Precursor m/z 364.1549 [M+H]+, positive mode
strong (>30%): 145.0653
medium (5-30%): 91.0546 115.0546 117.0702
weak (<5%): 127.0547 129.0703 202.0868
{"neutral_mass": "363.1471", "candidate_formulas": "C15H27ClN3O3P (-0.6 ppm), C22H21NO4 (+1.6 ppm), C15H18F5N5 (-1.7 ppm), C12H27F2N3O3S2 (+3.9 ppm), C15H26FN3O2S2 (+7.1 ppm); 77 CHNOPSFCl formulas within 10 ppm", "formula": "C22H21NO4", "precursor_ion": "C22H22NO4+", "fragments": "145.0653 C10H9O+; 129.0703 C10H9+; 127.0547 C10H7+; 117.0702 C9H9+; 115.0546 C9H7+; 91.0546 C7H7+", "diagnostic_ions": "91.0546 = benzyl/tropylium", "smiles": "CC(NC(=O)CC1(C(=O)O)Cc2ccccc2C1)c1cc2ccccc2o1", "name": "2-({[1-(1-benzofuran-2-yl)ethyl]carbamoyl}methyl)-2,3-dihydro-1H-indene-2-carboxylic acid", "instrument": "Bruker timsTOF Pro 2", "collision_energy": "20/40/60 eV combined", "ccs": "267.6"}
